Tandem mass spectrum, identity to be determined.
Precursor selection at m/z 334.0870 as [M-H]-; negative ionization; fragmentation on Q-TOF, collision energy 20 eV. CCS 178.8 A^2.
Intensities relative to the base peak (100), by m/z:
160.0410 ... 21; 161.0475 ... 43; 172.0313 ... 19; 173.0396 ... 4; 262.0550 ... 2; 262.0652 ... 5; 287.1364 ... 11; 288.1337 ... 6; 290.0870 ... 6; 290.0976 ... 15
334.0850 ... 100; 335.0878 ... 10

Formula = C15H17N3O4S
Smiles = CCn1cc(S(=O)(=O)N2CCc3cc(C(=O)O)ccc32)nc1C
